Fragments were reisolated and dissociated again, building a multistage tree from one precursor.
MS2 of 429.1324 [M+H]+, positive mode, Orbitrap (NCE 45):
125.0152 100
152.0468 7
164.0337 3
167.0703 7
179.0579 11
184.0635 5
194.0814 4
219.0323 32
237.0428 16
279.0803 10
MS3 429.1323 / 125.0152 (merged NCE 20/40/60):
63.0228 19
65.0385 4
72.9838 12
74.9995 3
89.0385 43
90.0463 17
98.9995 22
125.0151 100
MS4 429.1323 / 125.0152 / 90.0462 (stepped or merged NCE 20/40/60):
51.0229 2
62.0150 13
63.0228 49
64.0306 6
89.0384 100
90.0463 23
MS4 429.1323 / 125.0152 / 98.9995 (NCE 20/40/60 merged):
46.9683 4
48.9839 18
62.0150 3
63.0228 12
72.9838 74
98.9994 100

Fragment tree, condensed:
C21H22ClN4O4+, minus C14H16N4O4 gives C7H6Cl+, minus Cl gives C7H6+
C21H22ClN4O4+, minus C14H16N4O4 gives C7H6Cl+, minus C2H2 gives C5H4Cl+
Question: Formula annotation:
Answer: C21H21ClN4O4
Question: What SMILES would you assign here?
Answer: COc1ccc(C=NNC(=O)c2ccn(Cc3ccc(Cl)cc3)n2)c(OC)c1OC
